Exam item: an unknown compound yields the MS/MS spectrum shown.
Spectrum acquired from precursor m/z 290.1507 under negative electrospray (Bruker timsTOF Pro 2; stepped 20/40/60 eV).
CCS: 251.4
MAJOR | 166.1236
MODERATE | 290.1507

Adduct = [M-H]-
Fragments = 166.1236 C10H16NO-
Formula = C15H21N3O3
Rdbe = 7
Name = 2-[3-(2-cyclohexylcyclopropaneamido)-1H-pyrazol-1-yl]acetic acid
Smiles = O=C(O)Cn1ccc(NC(=O)C2CC2C2CCCCC2)n1
